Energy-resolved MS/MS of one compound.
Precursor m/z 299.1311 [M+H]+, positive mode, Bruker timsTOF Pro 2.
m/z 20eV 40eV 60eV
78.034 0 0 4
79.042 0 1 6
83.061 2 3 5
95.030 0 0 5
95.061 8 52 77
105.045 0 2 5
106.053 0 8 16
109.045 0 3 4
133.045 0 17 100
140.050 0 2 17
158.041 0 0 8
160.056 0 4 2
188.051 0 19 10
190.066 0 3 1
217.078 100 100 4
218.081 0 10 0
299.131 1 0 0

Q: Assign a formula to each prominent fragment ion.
217.078 C12H10FN2O+; 188.051 C11H7FNO+; 140.050 C10H6N+; 106.053 C6H6N2+; 95.061 C5H7N2+
Provide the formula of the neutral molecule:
C16H15FN4O
Canonical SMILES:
Cn1cc(CNc2ccc(Oc3ccc(F)cc3)cn2)cn1
What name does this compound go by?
5-(4-fluorophenoxy)-N-[(1-methyl-1H-pyrazol-4-yl)methyl]pyridin-2-amine
